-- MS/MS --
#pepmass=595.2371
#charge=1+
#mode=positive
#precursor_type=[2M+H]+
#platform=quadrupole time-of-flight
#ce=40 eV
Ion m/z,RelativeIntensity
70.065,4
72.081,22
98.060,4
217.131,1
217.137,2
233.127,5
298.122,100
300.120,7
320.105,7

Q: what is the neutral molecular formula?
C13H19N3O3S
Which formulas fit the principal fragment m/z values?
298.122 C13H20N3O3S+, 72.081 C4H10N+, 70.065 C4H8N+
Substructure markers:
70.065 = pyrrolinium (proline/pyrrolidine immonium)
Functional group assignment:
sulfonamide, urea, benzene ring, pyrrolidine
Proper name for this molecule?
N-[2-(4-sulfamoylphenyl)ethyl]pyrrolidine-1-carboxamide
Output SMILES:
NS(=O)(=O)c1ccc(CCNC(=O)N2CCCC2)cc1
